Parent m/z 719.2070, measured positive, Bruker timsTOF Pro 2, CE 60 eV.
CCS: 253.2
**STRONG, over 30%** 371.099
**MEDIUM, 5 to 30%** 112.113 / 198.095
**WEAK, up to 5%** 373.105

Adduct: [2M+Na]+
Formula: C15H16F4N2O3
Fragments: 112.113 C7H14N+
Smiles: FC(F)Oc1cc(F)c(C(=O)N2CCN(C(=O)CC)CC2)c(F)c1
Name: 1-{4-[4-(difluoromethoxy)-2,6-difluorobenzoyl]piperazin-1-yl}propan-1-one
